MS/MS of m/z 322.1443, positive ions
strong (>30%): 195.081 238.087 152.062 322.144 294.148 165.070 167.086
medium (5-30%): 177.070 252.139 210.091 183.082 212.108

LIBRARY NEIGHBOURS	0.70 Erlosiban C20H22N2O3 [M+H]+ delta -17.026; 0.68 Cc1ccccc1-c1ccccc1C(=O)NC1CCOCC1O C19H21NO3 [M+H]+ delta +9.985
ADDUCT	[M+H-H2O]+
CANDIDATE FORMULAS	C13H27ClN3O3P (-0.8 ppm), C20H21NO4 (+1.6 ppm), C17H22FNO5 (-1.8 ppm), C12H22F5NO4 (+2.0 ppm), C13H23F6NS (+6.0 ppm); 47 CHNOPSFCl formulas within 10 ppm
FORMULA	C20H21NO4
NAME	3-{[3-(2,3-dihydro-1-benzofuran-5-yl)phenyl]carbamoyl}-2,2-dimethylpropanoic acid
SMILES	CC(C)(CC(=O)Nc1cccc(-c2ccc3c(c2)CCO3)c1)C(=O)O
INSTRUMENT	Bruker timsTOF Pro 2
COLLISION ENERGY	stepped 20/40/60 eV
CCS	186.6
